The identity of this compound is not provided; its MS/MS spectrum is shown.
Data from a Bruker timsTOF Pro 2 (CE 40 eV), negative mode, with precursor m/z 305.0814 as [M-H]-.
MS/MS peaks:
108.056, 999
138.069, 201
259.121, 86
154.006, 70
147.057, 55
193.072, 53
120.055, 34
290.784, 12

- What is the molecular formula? C14H15ClN4O2
- Annotated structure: O=C(NCC1CCOC1c1ncn[nH]1)c1ccccc1Cl
- Library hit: 2-chloro-N-{[(2S,3S)-2-(1H-1,2,4-triazol-5-yl)oxolan-3-yl]methyl}benzamide
